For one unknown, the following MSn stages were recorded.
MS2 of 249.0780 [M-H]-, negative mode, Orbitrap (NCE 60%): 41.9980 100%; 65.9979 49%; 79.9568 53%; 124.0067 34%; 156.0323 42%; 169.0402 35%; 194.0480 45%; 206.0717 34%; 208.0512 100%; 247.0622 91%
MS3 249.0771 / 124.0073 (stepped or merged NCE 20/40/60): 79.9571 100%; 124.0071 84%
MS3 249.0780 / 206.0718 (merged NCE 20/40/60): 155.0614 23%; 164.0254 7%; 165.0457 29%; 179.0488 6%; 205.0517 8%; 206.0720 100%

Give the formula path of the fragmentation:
C14H9N4O-, minus CHNO gives C13H8N3-
Q: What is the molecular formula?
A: C14H10N4O
Q: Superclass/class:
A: Organoheterocyclic compounds > Pyridines and derivatives > Bipyridines and oligopyridines
Q: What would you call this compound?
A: Olprinone
Q: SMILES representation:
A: n12ccnc1ccc(-c1cc(C#N)c(=O)[nH]c1C)c2
